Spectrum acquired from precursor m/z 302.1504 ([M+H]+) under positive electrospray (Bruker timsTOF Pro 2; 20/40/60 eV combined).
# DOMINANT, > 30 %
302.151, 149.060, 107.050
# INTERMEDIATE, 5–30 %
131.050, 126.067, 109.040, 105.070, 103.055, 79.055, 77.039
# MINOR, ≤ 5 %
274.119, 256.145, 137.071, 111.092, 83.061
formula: C16H19N3O3
smiles: CCn1nc(C)cc1C(=O)NCc1ccc(CC(=O)O)cc1
